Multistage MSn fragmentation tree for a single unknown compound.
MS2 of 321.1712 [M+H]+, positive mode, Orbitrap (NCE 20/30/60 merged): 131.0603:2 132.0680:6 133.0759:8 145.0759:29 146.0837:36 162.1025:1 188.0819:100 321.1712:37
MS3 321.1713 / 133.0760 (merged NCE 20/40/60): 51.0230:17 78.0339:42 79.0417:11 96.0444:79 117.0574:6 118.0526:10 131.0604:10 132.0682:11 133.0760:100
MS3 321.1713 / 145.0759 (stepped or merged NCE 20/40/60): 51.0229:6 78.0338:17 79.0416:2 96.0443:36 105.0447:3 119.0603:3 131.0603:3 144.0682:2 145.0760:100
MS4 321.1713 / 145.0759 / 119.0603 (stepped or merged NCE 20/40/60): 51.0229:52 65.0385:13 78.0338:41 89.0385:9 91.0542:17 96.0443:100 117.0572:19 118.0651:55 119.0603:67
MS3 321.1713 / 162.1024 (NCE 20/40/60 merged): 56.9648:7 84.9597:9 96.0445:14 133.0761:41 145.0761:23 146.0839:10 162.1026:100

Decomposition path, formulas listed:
C19H21N4O+, minus C11H12N2O gives C8H9N2+
C19H21N4O+, minus C10H12N2O gives C9H9N2+, minus C2H2 gives C7H7N2+
C19H21N4O+, minus C10H9NO gives C9H12N3+
Formula: C19H20N4O
Smiles: c12ccccn1c(CNC(=O)NCC1Cc3ccccc31)c(C)n2
